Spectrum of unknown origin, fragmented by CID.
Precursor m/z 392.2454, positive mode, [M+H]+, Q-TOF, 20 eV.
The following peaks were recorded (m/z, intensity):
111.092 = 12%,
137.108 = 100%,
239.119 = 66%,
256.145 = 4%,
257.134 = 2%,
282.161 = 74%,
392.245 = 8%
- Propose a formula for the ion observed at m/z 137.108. C8H13N2+
- Interpret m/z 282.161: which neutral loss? C6H10N2
- Formula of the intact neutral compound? C23H29N5O
- Double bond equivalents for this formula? 12
- What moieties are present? amide; benzene ring; pyrazole
- What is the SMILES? Cc1nn(C)c(C)c1C(C)NC(=O)c1nn(-c2ccccc2)c2c1CCCCC2
- What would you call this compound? 1-phenyl-N-[1-(1,3,5-trimethyl-1H-pyrazol-4-yl)ethyl]-1H,4H,5H,6H,7H,8H-cyclohepta[c]pyrazole-3-carboxamide
